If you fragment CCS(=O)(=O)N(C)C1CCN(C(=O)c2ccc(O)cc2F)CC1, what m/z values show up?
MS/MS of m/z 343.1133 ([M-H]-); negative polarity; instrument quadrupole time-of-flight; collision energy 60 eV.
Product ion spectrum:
strong (>30%): 93.997 110.018 137.041 160.041 180.047
medium (5-30%): 92.990 122.028 124.034 138.012 146.025 166.031 182.062 188.072 249.106
weak (<5%): 220.079 251.122
Ion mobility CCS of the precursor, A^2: 186.3
